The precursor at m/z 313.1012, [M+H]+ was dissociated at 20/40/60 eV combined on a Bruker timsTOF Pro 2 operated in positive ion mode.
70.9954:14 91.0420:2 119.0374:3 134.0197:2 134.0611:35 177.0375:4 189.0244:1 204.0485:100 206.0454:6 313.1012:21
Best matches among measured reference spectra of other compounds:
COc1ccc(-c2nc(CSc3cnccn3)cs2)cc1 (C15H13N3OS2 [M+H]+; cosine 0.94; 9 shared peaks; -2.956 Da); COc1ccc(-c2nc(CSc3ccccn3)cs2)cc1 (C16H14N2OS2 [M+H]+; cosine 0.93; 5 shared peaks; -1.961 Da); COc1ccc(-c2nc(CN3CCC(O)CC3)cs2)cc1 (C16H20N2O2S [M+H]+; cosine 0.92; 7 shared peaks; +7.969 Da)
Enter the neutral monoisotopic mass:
312.0932
Candidate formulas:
C13H19ClF2O4 (-0.2 ppm), C8H18FN6O2PS (+1.8 ppm), C17H16N2O2S (+2.2 ppm), C9H17F5N2O2S (+2.7 ppm), C9H21ClN6S2 (-5.9 ppm); 58 CHNOPSFCl formulas within 10 ppm
Deduce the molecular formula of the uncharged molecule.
C17H16N2O2S
Write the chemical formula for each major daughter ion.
204.0485 C11H10NOS+
Write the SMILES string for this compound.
COc1ccc(-c2nc(COc3ccc(C)cn3)cs2)cc1
State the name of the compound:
2-{[2-(4-methoxyphenyl)-1,3-thiazol-4-yl]methoxy}-5-methylpyridine
